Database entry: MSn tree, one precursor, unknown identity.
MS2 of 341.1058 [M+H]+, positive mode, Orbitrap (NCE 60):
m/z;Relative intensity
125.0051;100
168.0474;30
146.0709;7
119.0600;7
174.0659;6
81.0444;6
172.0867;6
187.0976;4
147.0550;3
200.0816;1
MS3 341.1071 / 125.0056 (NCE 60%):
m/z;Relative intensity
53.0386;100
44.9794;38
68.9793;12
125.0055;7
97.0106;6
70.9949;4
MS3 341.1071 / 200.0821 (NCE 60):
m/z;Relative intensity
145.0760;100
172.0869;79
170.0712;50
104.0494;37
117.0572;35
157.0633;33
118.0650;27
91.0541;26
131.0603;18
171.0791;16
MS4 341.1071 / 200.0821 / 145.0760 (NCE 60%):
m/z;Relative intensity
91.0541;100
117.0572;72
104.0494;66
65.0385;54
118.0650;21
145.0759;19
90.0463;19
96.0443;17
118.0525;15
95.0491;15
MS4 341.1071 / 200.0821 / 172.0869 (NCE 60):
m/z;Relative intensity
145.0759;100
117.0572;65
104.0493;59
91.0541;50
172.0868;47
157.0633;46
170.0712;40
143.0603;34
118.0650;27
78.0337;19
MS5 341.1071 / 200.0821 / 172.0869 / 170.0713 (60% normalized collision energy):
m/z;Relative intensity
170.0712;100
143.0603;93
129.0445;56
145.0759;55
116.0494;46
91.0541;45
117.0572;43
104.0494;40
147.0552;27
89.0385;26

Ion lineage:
C17H17N4O2S+, minus C11H12N4O gives C6H5OS+
C17H17N4O2S+, minus C6H7NOS gives C11H10N3O+, minus C2HNO gives C9H9N2+
C17H17N4O2S+, minus C6H7NOS gives C11H10N3O+, minus CO gives C10H10N3+, minus H2 gives C10H8N3+
FORMULA	C17H16N4O2S
SMILES	Cc1csc(C(=O)NCCn2ccn3nc(-c4ccco4)cc23)c1
